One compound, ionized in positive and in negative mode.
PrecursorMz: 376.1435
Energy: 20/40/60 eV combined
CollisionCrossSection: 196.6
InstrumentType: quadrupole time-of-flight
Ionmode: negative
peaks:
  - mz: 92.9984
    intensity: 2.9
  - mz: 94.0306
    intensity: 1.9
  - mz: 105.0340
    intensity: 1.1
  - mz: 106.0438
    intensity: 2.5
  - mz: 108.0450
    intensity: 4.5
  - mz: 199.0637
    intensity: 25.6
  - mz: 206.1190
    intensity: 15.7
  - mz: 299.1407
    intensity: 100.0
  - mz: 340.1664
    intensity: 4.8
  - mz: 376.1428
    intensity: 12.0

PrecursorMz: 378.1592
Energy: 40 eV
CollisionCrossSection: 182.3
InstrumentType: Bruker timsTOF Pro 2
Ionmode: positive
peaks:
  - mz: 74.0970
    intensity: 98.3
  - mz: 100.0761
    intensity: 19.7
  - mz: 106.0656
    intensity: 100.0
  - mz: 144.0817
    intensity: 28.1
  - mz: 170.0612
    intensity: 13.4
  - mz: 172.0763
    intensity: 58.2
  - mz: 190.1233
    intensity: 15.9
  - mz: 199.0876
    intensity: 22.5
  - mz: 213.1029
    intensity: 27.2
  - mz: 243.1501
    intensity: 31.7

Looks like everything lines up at 377.1508 from 376.1435 as [M-H]-; 377.1519 from 378.1592 as [M+H]+ neutral.
{"formula": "C19H24ClN3O3", "fragments": "from the [M+H]+ precursor, 243.1501 C15H19N2O+; 172.0763 C11H10NO+; 144.0817 C10H10N+; 106.0656 C7H8N+; 74.0970 C4H12N+", "smiles": "CCN(CC)C(=O)Cc1ccc(NC(=O)CCc2c(C)noc2Cl)cc1"}
